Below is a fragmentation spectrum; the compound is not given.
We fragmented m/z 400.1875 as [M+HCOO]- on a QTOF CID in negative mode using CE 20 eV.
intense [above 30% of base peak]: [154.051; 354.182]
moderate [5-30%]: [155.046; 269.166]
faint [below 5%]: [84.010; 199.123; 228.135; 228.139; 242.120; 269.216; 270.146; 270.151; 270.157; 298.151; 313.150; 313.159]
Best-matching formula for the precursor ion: C21H26N3O5-
Fragment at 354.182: C20H24N3O3-
So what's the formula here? C20H25N3O3
Structural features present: amide, alcohol, benzene ring, pyrrolidine
Predicted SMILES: Cc1noc(C2CC(O)CN2C(=O)CC=Cc2ccc(C(C)C)cc2)n1
Structure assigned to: 1-[(2R,4R)-4-hydroxy-2-(3-methyl-1,2,4-oxadiazol-5-yl)pyrrolidin-1-yl]-4-[4-(propan-2-yl)phenyl]but-3-en-1-one
